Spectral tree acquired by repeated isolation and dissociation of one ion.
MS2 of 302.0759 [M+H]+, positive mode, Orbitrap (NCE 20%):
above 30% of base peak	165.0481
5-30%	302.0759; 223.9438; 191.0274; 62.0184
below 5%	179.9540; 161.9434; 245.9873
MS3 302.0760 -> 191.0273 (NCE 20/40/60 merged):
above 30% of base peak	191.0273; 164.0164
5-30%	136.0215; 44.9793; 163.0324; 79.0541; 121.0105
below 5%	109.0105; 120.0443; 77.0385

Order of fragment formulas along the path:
C15H13FN3OS+ -(C6H6FN)-> C9H7N2OS+
Formula: C15H12FN3OS
Smiles: Cc1ccc2nc(NC(=O)Nc3ccc(F)cc3)sc2c1
